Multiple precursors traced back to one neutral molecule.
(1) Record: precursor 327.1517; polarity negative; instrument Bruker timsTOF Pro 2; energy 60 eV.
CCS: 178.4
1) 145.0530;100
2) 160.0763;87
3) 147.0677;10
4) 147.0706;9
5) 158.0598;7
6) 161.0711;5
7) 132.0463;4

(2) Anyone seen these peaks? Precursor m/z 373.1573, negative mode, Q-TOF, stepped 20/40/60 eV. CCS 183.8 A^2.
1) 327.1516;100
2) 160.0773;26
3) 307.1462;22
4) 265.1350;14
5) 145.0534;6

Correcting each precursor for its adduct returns 328.1590 from 327.1517 as [M-H]-; 328.1591 from 373.1573 as [M+HCOO]-.
1. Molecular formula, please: C19H21FN2O2
2. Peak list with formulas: from the [M-H]- precursor, 161.0711 C9H9N2O-; 160.0763 C10H10NO-; 158.0598 C10H8NO-; 147.0677 C9H9NO-; 145.0530 C9H7NO-
3. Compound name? N-[(3-acetamidophenyl)methyl]-2-(2-fluorophenyl)-2-methylpropanamide
4. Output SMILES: CC(=O)Nc1cccc(CNC(=O)C(C)(C)c2ccccc2F)c1
